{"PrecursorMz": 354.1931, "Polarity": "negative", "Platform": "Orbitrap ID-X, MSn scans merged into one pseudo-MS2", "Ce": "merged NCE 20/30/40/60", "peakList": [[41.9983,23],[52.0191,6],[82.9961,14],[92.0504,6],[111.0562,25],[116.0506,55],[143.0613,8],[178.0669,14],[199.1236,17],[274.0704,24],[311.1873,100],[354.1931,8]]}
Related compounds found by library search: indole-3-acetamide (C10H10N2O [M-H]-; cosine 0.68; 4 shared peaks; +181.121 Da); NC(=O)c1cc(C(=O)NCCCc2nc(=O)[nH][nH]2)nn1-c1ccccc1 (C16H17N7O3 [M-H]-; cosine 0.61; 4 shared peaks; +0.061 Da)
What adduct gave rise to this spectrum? [M-H]-
Formulas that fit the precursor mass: C19H33NOS2 (+0.1 ppm), C15H30FNO7 (-0.7 ppm), C19H25N5O2 (-1.3 ppm), C11H27ClFN9O (-2.1 ppm); 17 CHNOPSFCl formulas within 5 ppm
Deduce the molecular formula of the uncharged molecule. C19H25N5O2
Main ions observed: 311.1873 C18H23N4O-; 199.1236 C13H15N2-; 143.0613 C9H7N2-; 111.0562 C5H7N2O-; 41.9983 CNO-
NEUTRAL_LOSSES: CHNO (isocyanic acid) to 311.1873
Write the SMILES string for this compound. O=C(NC1CCN(C(N)=O)C1)c1cn(-c2ccccc2)nc1C(C)(C)C
